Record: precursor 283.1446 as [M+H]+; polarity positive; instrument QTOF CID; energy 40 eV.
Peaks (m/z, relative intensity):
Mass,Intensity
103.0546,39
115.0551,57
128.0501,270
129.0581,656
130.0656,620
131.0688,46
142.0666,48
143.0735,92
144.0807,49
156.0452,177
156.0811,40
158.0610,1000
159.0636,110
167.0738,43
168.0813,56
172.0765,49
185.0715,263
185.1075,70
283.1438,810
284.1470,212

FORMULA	C17H18N2O2
NAME	4-(2-cyclopropylmorpholine-4-carbonyl)isoquinoline
SMILES	O=C(c1cncc2ccccc12)N1CCOC(C2CC2)C1
